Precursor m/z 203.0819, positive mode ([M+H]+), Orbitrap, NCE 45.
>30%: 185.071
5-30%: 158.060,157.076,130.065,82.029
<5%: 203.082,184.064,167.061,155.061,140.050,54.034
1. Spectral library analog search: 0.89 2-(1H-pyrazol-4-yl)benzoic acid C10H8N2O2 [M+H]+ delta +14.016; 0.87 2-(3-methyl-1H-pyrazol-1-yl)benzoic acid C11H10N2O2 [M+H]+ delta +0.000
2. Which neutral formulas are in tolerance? C11H10N2O2 (+2.0 ppm), C6H13F3N2S (-2.6 ppm), C8H11FN2O3 (-3.7 ppm)
3. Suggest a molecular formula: C11H10N2O2
4. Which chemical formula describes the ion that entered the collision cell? C11H11N2O2+
5. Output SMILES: O=c1c2ccccc2nc2n1CCC2O
6. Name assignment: Vasicinone
7. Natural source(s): Justicia adhatoda, Peganum harmala and others
